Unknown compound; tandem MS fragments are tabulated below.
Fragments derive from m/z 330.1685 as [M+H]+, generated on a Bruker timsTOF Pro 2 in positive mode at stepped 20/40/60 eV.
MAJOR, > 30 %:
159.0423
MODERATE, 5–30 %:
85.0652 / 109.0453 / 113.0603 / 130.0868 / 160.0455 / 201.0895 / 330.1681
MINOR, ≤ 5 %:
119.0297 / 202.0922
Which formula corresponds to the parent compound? C17H22F3NO2. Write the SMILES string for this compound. C(CCC)(NC(=O)C1CCOCC1)c1cccc(C(F)(F)F)c1.
